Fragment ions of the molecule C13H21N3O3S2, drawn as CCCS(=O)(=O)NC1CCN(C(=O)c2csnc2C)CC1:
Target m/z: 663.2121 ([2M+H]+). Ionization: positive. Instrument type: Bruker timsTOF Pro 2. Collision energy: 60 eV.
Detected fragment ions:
82.0654 3 C5H8N+
126.0017 100 C5H4NOS+
128.0167 6 C5H6NOS+
209.0744 18 C10H13N2OS+
